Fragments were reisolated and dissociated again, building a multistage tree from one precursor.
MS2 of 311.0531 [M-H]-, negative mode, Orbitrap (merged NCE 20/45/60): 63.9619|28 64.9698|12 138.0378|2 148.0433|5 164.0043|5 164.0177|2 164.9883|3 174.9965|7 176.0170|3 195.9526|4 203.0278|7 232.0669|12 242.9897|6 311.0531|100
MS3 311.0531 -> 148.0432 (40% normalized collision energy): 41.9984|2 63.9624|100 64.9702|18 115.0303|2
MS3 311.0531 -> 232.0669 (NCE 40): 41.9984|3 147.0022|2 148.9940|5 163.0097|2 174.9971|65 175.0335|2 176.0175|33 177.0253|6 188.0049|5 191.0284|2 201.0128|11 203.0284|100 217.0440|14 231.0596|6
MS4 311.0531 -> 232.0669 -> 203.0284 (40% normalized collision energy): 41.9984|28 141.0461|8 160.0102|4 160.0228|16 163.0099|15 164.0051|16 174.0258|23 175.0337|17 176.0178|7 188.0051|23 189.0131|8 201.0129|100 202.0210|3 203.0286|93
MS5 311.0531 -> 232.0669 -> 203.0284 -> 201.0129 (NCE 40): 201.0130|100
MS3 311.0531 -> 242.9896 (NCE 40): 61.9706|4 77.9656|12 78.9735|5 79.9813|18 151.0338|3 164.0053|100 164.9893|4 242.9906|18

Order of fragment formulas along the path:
C13H15N2O3S2- -(C8H5NOS)-> C5H10NO2S-
C13H15N2O3S2- -(C5H8)-> C8H7N2O3S2-
Question: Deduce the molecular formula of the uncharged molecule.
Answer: C13H16N2O3S2
Question: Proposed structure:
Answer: Cn1c(=O)sc2cc(S(=O)(=O)NC3CCCC3)ccc21
